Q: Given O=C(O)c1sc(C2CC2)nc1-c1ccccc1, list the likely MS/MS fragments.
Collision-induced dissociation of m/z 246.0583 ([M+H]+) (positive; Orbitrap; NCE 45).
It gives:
|Mass|I|
|-----|-----|
|133.0103|999|
|228.0474|103|
|200.0524|99|
|91.0538|80|
|129.0331|59|
|89.0382|54|
|97.0103|31|
|123.0258|29|
|134.0181|27|
|135.0259|25|
|125.0051|24|
|104.0491|21|
|202.0680|21|
|44.9792|21|
|167.0726|20|
